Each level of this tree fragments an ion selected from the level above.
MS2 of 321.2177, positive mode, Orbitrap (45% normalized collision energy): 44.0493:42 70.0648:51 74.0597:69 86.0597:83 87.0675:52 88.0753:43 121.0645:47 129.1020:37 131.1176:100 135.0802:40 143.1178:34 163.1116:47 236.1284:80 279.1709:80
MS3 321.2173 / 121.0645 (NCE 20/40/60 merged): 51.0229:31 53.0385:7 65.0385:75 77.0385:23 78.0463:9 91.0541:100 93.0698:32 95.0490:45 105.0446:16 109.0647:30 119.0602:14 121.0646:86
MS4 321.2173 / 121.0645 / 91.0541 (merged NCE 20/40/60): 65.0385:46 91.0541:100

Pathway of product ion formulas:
C18H29N2O3+, minus C10H20N2O2 gives C8H9O+, minus CH2O gives C7H7+
1. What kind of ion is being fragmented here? [M+H]+
2. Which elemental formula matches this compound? C18H28N2O3
3. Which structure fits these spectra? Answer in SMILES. Cc1ccc(C(C)C)c(OCC(=O)N2CCN(CCO)CC2)c1
